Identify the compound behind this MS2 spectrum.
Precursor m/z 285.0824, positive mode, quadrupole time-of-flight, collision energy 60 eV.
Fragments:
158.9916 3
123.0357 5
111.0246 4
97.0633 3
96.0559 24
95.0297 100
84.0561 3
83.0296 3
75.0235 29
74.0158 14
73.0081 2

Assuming [M+H]+, subtracting the adduct gives 285.0824 - 1.0073 = 284.0751 Da for the neutral.
Got 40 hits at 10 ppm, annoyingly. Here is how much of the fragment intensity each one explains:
C9H7F3N8 +1.9 ppm, 99%
C6H8F4N8O -2.1 ppm, 99%
C11H13FN4O2S +2.8 ppm, 100%
C9H18FN2O3PS -3.0 ppm, 100%
Equally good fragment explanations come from C11H13FN4O2S and C9H18FN2O3PS. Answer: C11H13FN4O2S, with +2.8 ppm error and RDBE 7.
So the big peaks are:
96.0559 C4H6N3+, loss of C7H8FNO2S
95.0297 C6H4F+, loss of C5H10N4O2S
84.0561 C3H6N3+, loss of C8H8FNO2S
Bond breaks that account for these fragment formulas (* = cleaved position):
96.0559 *Cc1ncnn1C
95.0297 *c1ccccc1F
84.0561 *c1ncnn1C
The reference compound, CN(Cc1ncnn1C)S(=O)(=O)c1ccccc1F, has the formula C11H13FN4O2S.
